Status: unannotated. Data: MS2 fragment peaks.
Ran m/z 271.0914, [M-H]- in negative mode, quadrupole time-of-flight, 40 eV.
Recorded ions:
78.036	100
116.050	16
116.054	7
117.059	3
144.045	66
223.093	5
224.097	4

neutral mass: 272.0983
precursor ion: C15H15N2OS-
fragments: 144.045 C9H6NO-; 116.050 C8H6N-; 78.036 C5H4N-
formula: C15H16N2OS
rdbe: 9
groups: amide; thioether; benzene ring; pyridine
smiles: c1c(CNC(=O)c2ccncc2)cccc1CSC
